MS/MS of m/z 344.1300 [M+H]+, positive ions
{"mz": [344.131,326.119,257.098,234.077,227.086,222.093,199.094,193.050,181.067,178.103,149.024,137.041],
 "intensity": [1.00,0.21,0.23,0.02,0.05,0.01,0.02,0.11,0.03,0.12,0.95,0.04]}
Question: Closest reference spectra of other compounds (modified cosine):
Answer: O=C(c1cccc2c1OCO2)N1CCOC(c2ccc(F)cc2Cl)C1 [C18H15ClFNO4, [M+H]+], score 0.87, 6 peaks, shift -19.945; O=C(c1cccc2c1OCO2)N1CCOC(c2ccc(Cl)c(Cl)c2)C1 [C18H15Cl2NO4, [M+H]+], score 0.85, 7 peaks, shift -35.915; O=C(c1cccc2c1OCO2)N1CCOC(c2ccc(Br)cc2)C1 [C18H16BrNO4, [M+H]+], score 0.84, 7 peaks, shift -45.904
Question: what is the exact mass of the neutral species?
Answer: 343.1220
Question: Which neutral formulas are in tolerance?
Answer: C20H14FN5 (-1.7 ppm), C19H18FNO4 (+2.1 ppm), C11H17N7O6 (-3.8 ppm), C11H23ClFN5O2S (-5.2 ppm); 67 CHNOPSFCl formulas within 10 ppm
Question: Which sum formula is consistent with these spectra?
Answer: C19H18FNO4
Question: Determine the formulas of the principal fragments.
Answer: 326.119 C19H17FNO3+, 193.050 C10H9O4+, 178.103 C11H13FN+, 149.024 C8H5O3+, 137.041 C8H6FO+
Question: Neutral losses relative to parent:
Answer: H2O (water) to 326.119
Question: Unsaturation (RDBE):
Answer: 11
Question: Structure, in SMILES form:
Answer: Cc1cc(C2CN(C(=O)c3cccc4c3OCO4)CCO2)ccc1F
Question: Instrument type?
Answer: Bruker timsTOF Pro 2
Question: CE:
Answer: 20 eV
Question: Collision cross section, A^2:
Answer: 181.2
